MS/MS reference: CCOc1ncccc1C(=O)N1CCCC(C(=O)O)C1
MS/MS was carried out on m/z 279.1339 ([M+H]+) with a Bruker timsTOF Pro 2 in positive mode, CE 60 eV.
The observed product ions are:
66.0341	14
67.0179	6
78.0342	7
80.0495	4
84.0807	13
94.0289	100
106.0283	2
122.0242	68
124.0394	3
Ion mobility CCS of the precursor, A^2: 159.3
